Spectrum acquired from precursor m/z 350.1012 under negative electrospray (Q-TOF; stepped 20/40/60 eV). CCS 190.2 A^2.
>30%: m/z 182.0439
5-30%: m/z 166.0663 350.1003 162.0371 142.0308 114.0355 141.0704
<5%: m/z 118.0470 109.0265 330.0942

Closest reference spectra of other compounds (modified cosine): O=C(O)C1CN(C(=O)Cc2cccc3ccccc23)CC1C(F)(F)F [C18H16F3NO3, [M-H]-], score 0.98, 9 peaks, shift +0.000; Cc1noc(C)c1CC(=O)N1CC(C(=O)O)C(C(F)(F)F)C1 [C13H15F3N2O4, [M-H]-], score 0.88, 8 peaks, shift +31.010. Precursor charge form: [M-H]-. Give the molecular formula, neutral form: C18H16F3NO3. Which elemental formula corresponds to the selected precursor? C18H15F3NO3-. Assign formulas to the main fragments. 182.0439 C6H7F3NO2-, 166.0663 C12H8N-, 162.0371 C6H6F2NO2-. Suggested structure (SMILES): O=C(O)C1CN(C(=O)Cc2ccc3ccccc3c2)CC1C(F)(F)F. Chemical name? (3S,4S)-1-[2-(naphthalen-2-yl)acetyl]-4-(trifluoromethyl)pyrrolidine-3-carboxylic acid.
